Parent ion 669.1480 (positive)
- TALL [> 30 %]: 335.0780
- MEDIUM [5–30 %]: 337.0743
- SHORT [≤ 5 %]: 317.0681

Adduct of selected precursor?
[2M+H]+
Computed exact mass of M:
334.0696
What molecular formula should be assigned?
C14H14ClF3N2O2
Total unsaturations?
7
MS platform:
Bruker timsTOF Pro 2
Which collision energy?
20 eV
CCS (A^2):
226.8
